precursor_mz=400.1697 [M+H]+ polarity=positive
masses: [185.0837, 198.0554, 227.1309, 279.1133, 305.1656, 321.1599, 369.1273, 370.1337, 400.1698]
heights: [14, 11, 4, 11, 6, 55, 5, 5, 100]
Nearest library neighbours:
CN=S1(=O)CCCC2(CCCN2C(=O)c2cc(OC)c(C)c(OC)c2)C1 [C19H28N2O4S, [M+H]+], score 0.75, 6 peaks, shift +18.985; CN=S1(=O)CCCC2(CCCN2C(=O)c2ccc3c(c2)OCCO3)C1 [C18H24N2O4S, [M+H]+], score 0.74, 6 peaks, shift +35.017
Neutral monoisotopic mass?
399.1617
Candidate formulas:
C19H19F2N7O (+1.3 ppm), C21H25N3O3S (+1.9 ppm), C18H29ClF3NOS (+3.4 ppm); 106 CHNOPSFCl formulas within 10 ppm
Identify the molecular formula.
C21H25N3O3S
MS2 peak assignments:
321.1599 C20H21N2O2+; 305.1656 C20H21N2O+; 279.1133 C17H15N2O2+; 198.0554 C12H8NO2+; 185.0837 C12H11NO+
Compound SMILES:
C1CCS(=O)(=NC)CC12CCCN2C(=O)c1cccc(Oc2ccccn2)c1
MS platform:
Bruker timsTOF Pro 2
CE:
20 eV
CCS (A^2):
197.1
